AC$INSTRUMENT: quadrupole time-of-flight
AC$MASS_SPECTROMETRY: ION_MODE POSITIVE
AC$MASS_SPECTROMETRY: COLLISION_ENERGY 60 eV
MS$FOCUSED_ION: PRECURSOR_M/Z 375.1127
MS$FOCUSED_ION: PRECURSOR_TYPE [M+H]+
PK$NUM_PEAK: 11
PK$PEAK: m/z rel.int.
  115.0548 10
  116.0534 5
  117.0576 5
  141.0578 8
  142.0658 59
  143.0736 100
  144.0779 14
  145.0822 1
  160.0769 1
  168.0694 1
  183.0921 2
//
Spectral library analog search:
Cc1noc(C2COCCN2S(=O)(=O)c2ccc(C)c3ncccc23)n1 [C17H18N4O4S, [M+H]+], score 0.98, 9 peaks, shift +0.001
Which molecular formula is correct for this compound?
C17H18N4O4S
Assigned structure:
Cc1noc(C2CC(O)CN2S(=O)(=O)c2ccc(C)c3ncccc23)n1
